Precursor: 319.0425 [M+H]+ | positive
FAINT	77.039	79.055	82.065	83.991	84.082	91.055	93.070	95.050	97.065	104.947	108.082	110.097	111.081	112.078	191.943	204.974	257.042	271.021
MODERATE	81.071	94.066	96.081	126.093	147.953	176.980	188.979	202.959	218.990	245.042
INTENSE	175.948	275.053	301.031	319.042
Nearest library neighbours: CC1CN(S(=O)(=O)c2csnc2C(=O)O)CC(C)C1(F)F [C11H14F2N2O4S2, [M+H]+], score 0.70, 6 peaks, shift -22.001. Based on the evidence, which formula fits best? C11H14N2O5S2. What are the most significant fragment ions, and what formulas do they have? 301.031 C11H13N2O4S2+, 275.053 C10H15N2O3S2+, 175.948 C4H2NO3S2+, 126.093 C7H12NO+, 94.066 C6H8N+. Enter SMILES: CC12COCC1CN(S(=O)(=O)c1csnc1C(=O)O)C2. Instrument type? Bruker timsTOF Pro 2. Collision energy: 20/40/60 eV combined. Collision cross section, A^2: 160.9.
